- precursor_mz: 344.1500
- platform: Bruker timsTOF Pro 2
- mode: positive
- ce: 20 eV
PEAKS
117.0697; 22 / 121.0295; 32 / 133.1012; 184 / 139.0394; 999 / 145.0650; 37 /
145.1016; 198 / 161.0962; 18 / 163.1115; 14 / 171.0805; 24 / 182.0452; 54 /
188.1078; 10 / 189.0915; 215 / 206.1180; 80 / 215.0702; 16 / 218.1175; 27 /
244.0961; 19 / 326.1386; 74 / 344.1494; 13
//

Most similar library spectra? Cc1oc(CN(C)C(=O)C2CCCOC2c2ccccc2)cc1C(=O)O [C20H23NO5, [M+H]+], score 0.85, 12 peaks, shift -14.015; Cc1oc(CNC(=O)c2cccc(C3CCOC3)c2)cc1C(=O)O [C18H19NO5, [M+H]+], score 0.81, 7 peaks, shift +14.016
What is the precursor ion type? [M+H]+
Chemical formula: C19H21NO5
Does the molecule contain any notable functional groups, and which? carboxylic acid, amide, benzene ring, furan
Please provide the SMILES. Cc1oc(CNC(=O)C2CCCOC2c2ccccc2)cc1C(=O)O
